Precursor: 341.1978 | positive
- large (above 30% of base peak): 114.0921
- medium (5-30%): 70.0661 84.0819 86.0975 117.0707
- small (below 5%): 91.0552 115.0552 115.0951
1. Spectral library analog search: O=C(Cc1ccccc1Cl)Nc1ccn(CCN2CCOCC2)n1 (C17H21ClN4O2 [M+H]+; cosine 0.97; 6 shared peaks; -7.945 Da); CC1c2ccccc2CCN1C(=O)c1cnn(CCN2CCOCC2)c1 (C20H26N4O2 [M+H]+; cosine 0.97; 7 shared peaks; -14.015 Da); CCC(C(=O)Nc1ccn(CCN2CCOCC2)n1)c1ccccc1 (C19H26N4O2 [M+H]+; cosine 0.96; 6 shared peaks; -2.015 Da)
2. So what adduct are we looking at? [M+H]+
3. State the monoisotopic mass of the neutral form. 340.1899
4. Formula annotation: C19H24N4O2
5. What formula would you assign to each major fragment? 117.0707 C9H9+, 115.0552 C9H7+, 114.0921 C6H12NO+, 86.0975 C5H12N+, 84.0819 C5H10N+, 70.0661 C4H8N+
6. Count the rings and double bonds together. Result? 10
7. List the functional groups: amide, tertiary amine, benzene ring, morpholine, pyrazole
8. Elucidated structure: O=C(Nc1cnn(CCN2CCOCC2)c1)C1(c2ccccc2)CC1
9. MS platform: Bruker timsTOF Pro 2
10. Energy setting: 60 eV
11. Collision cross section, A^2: 192.8
